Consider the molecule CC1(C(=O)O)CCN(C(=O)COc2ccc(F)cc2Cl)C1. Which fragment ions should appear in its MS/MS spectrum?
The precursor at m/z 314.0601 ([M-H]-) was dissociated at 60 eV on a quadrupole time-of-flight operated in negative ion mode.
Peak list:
144.986=1.00 [C6H3ClFO-]; 109.010=0.34 [C6H2FO-]; 89.003=0.19 [C6HO-]; 128.072=0.07 [C6H10NO2-]
